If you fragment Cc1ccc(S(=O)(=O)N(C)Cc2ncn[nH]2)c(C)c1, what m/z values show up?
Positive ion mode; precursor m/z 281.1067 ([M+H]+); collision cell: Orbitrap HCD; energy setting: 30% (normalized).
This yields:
{mass:123.080 rel:100; mass:105.070 rel:94 ann:C8H9+; mass:169.032 rel:74 ann:C8H9O2S+; mass:175.028 rel:59 ann:C4H7N4O2S+; mass:111.066 rel:46 ann:C4H7N4+; mass:133.076 rel:34; mass:100.050 rel:22; mass:200.074 rel:6 ann:C9H14NO2S+; mass:281.107 rel:6 ann:C12H17N4O2S+; mass:82.040 rel:6 ann:C3H4N3+; mass:212.074 rel:5 ann:C10H14NO2S+; mass:83.047 rel:4 ann:C3H5N3+; mass:121.065 rel:3; mass:238.064 rel:3; mass:186.102 rel:3; mass:79.054 rel:3; mass:44.049 rel:2 ann:C2H6N+}
